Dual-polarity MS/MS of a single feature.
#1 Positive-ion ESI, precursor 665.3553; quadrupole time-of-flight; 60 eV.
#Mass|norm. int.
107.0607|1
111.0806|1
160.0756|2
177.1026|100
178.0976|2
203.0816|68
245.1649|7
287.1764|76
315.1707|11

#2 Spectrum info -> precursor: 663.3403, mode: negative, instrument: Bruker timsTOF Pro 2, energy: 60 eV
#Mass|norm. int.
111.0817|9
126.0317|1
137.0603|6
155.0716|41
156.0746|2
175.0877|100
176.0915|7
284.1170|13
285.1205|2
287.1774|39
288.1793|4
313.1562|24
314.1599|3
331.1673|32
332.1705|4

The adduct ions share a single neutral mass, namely 332.1740 from 665.3553 as [2M+H]+; 332.1738 from 663.3403 as [2M-H]-.
Formula	C18H24N2O4
Fragments	from the [2M+H]+ precursor, 315.1707 C18H23N2O3+, 287.1764 C17H23N2O2+, 245.1649 C15H21N2O+, 203.0816 C11H11N2O2+, 177.1026 C10H13N2O+
Smiles	CCC(CC)(CC(=O)Nc1cccc(N2CCCC2=O)c1)C(=O)O
